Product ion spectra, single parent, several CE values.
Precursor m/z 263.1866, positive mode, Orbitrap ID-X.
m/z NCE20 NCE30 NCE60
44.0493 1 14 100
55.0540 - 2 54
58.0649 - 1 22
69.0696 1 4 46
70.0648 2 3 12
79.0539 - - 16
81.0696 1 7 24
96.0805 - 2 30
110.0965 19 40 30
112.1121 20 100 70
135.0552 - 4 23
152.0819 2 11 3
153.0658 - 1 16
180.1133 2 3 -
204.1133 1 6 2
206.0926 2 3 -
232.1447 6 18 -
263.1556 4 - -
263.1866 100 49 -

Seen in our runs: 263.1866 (C14H23N4O+) tops the low-energy scan, 44.0493 (C2H6N+) tops the high-energy scan.
ADDUCT	[M+H]+
FORMULA	C14H22N4O
SMILES	CC1CC(NC(=O)c2ccnc(CN)c2)CCN1C
